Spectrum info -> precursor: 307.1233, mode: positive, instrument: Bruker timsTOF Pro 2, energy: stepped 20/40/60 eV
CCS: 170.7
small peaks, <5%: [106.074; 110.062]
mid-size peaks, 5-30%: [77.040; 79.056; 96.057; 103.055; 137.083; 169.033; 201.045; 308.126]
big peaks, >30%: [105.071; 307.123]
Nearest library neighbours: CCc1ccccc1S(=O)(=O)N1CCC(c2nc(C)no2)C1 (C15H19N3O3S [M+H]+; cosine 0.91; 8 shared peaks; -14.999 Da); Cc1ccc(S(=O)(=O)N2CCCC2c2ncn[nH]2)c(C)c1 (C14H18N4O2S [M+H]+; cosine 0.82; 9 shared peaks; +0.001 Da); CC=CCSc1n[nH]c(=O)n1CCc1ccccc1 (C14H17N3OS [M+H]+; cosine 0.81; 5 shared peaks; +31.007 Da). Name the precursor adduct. [M+H]+. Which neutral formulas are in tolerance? C9H21F3N4S2 (+0.2 ppm), C14H18N4O2S (+3.2 ppm), C11H17ClF2N6 (-3.6 ppm); 43 CHNOPSFCl formulas within 10 ppm. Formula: C14H18N4O2S. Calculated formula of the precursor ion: C14H19N4O2S+. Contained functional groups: sulfonamide, benzene ring, pyrrolidine. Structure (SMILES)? C1(c2nnc[nH]2)CCN(S(=O)(=O)c2ccc(C)cc2C)C1.
